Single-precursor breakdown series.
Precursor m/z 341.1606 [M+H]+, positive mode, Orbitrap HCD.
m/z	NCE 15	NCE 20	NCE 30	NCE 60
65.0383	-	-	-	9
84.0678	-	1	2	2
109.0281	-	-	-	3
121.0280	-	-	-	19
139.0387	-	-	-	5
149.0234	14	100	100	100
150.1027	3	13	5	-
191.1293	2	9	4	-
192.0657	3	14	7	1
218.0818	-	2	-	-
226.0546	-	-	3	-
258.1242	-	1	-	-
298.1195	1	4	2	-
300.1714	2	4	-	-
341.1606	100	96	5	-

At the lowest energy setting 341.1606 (C18H21N4O3+) is the base peak; at the highest, 149.0234 (C8H5O3+) is.
1. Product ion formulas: 192.0657 C10H10NO3+, 150.1027 C8H12N3+, 149.0234 C8H5O3+, 121.0280 C7H5O2+
2. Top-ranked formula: C18H20N4O3
3. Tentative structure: O1COc2cc(C(=O)N3CCN(Cc4ncc(C)cn4)CC3)ccc21
